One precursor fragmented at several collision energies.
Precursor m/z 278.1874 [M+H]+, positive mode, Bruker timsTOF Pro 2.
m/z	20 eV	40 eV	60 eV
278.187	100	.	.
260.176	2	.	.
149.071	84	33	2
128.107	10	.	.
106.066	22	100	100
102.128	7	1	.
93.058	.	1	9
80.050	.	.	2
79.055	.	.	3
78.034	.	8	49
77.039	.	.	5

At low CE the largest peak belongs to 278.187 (C15H24N3O2+); by high CE, 106.066 (C7H8N+) is largest.
{"fragments": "149.071 C8H9N2O+; 128.107 C7H14NO+; 106.066 C7H8N+; 78.034 C5H4N+", "formula": "C15H23N3O2", "name": "N-butyl-N-ethyl-N'-[2-(pyridin-2-yl)ethyl]ethanediamide", "smiles": "CCCCN(CC)C(=O)C(=O)NCCc1ccccn1"}
